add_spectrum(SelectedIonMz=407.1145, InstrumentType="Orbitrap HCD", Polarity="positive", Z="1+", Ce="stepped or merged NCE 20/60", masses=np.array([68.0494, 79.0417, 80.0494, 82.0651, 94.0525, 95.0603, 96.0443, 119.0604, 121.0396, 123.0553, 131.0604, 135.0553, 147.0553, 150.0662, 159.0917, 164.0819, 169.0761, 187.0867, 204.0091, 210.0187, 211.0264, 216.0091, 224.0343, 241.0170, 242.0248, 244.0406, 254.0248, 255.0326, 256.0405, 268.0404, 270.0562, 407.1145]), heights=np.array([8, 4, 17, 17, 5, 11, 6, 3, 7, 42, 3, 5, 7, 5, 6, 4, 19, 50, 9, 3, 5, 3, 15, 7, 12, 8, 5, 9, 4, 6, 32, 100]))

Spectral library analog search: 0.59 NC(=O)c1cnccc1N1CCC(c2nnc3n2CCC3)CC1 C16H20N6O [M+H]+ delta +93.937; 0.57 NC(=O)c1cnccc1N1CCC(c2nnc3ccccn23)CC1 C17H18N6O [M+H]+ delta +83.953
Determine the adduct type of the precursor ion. [M+H]+
Neutral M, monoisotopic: 406.1075
Formulas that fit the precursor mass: C19H17F3N4OS (-0.7 ppm), C21H15FN4O4 (-1.3 ppm), C16H24ClF4O3P (-3.8 ppm), C15H19N8O2PS (-4.2 ppm), C17H24Cl2F4O2 (-4.2 ppm); 103 CHNOPSFCl formulas within 5 ppm
What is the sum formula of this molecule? C19H17F3N4OS
Peak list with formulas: 270.0562 C13H11F3NS+, 187.0867 C11H11N2O+, 169.0761 C11H9N2+, 123.0553 C6H7N2O+, 80.0494 C5H6N+
Proposed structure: NC(=O)c1cnccc1N1CCC(c2nc3cc(C(F)(F)F)ccc3s2)CC1
